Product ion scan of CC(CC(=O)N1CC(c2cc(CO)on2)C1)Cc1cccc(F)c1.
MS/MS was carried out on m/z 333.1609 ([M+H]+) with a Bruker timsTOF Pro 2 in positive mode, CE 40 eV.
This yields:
80.0499=5 = C5H6N+, 82.0653=3 = C5H8N+, 95.0609=4 = C5H7N2+, 108.0442=3 = C6H6NO+, 109.0451=100 = C7H6F+, 123.0608=3 = C8H8F+, 126.0553=65 = C6H8NO2+, 146.0529=10 = C10H7F+, 149.0759=2 = C10H10F+, 155.0817=44 = C7H11N2O2+, 161.0765=22 = C11H10F+, 179.0868=13 = C11H12FO+
CCS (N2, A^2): 179.2
